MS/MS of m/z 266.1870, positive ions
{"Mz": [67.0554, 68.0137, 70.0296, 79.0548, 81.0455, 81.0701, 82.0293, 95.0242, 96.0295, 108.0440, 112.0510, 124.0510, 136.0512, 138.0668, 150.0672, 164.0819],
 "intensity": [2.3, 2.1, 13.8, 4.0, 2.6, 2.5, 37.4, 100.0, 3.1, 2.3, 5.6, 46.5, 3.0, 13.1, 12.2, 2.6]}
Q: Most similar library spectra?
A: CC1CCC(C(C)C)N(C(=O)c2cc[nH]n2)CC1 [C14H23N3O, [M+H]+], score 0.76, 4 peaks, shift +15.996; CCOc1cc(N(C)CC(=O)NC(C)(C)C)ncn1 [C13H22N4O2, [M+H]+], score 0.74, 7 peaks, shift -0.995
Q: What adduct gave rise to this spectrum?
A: [M+H]+
Q: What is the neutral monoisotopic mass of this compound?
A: 265.1790
Q: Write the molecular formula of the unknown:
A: C14H23N3O2
Q: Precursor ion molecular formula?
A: C14H24N3O2+
Q: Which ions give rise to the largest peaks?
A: 124.0510 C5H6N3O+, 95.0242 C4H3N2O+, 70.0296 C3H4NO+
Q: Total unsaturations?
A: 5
Q: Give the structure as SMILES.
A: CCOc1ccnc(N2CCC(O)CC(C)(C)C2)n1
Q: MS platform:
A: Bruker timsTOF Pro 2
Q: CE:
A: 60 eV
Q: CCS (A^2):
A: 161.6
